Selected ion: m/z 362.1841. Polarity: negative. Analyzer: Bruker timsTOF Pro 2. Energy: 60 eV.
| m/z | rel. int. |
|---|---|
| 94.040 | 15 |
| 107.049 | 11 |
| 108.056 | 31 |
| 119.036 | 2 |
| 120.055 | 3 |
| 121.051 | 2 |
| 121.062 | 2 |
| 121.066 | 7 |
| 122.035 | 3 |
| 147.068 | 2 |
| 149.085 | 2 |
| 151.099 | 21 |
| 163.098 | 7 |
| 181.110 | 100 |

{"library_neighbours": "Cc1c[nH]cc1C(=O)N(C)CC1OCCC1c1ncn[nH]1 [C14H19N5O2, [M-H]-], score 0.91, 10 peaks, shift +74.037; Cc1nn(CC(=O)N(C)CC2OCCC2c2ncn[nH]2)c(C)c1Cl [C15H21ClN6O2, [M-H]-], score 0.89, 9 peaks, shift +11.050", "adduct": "[M+HCOO]-", "formula": "C16H23N5O2", "fragments": "181.110 C8H13N4O-; 151.099 C7H11N4-; 108.056 C5H6N3-; 107.049 C7H7O-; 94.040 C4H4N3-", "smiles": "CCCc1[nH]ccc1C(=O)N(C)CC1OCCC1c1ncn[nH]1"}
